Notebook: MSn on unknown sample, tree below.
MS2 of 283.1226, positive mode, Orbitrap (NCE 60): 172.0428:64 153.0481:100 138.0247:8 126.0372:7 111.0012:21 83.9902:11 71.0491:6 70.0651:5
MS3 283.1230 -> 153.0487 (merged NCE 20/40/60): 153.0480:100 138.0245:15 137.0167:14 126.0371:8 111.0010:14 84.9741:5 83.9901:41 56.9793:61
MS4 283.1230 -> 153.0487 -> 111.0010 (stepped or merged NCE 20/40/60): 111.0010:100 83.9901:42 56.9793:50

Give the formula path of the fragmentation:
C12H19N4O2S+ -(C5H10N2O2)-> C7H9N2S+ -(C3H6)-> C4H3N2S+
Precursor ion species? [M+H]+
Formula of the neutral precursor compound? C12H18N4O2S
Proposed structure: CC(C)c1nc(C(=O)NC2CCN(C(N)=O)C2)cs1
